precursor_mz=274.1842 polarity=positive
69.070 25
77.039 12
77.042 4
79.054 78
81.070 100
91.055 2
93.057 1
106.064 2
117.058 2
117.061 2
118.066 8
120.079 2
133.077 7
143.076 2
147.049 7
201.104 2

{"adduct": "[M+H]+", "candidate_formulas": "C12H21F2N5 (+1.5 ppm), C14H27NO2S (+2.5 ppm), C9H22F3N5O (-2.6 ppm)", "formula": "C14H27NO2S", "smiles": "CC1CCC(NCC2CCS(=O)(=O)CC2)CC1C", "instrument": "Bruker timsTOF Pro 2", "collision_energy": "60 eV", "ccs": "167.5"}
